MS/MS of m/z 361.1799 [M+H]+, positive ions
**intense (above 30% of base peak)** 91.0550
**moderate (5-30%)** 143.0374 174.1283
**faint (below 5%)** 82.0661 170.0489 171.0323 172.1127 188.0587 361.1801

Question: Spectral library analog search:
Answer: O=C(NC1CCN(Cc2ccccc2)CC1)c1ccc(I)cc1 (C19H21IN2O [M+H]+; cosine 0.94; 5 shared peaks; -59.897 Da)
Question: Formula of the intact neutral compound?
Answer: C19H25ClN4O
Question: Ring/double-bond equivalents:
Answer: 9
Question: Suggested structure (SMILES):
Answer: Cc1nn(CC(=O)NC2CCN(Cc3ccccc3)CC2)c(C)c1Cl
Question: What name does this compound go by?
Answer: N-(1-benzylpiperidin-4-yl)-2-(4-chloro-3,5-dimethyl-1H-pyrazol-1-yl)acetamide
Question: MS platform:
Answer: Bruker timsTOF Pro 2
Question: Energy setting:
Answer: 40 eV
Question: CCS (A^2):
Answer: 191.2
